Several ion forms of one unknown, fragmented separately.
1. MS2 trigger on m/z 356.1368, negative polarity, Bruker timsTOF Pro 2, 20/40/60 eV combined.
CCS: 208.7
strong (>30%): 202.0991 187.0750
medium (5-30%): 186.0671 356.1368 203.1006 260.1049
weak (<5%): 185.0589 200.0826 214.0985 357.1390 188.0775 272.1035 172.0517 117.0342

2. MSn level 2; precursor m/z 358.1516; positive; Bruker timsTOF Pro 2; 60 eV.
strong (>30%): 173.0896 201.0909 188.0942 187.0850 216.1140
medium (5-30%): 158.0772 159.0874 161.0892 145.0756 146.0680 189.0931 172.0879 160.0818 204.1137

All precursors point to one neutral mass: 357.1441 from 356.1368 as [M-H]-, 357.1443 from 358.1516 as [M+H]+.
formula	C17H19N5O4
fragments	from the [M+H]+ precursor, 216.1140 C12H14N3O+; 204.1137 C11H14N3O+; 172.0879 C10H10N3+; 145.0756 C9H9N2+
smiles	COc1cccc(-c2cc(NC(=O)COCc3nc(C)no3)n(C)n2)c1
name	N-[3-(3-methoxyphenyl)-1-methyl-1H-pyrazol-5-yl]-2-[(3-methyl-1,2,4-oxadiazol-5-yl)methoxy]acetamide
